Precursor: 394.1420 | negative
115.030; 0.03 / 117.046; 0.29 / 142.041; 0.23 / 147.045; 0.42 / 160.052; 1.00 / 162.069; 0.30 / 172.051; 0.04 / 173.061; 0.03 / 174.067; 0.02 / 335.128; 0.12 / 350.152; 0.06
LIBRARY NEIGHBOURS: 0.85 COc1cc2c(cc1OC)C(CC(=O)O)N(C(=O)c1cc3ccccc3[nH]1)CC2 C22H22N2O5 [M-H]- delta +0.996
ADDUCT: [M-H]-
FORMULA: C21H21N3O5
GROUPS: carboxylic acid, amide, methoxy, benzene ring, pyrazole
SMILES: COc1cc2c(cc1OC)C(CC(=O)O)N(C(=O)c1cccc3cn[nH]c13)CC2
NAME: 2-[2-(1H-indazole-7-carbonyl)-6,7-dimethoxy-1,2,3,4-tetrahydroisoquinolin-1-yl]acetic acid
INSTRUMENT: Bruker timsTOF Pro 2
COLLISION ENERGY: 40 eV
CCS: 195.7
